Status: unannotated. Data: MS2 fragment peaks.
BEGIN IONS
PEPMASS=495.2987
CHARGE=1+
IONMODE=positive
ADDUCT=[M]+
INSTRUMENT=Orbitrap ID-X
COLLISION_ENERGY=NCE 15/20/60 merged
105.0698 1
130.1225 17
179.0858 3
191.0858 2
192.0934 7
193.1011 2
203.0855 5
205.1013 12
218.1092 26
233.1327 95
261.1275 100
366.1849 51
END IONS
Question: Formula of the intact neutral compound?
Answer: C33H39N2O2+
Question: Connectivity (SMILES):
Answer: Cc1ccc(-c2ccc3c(c2)C=C(C(=O)Nc2ccc(C[N+](C)(C)C4CCOCC4)cc2)CCC3)cc1
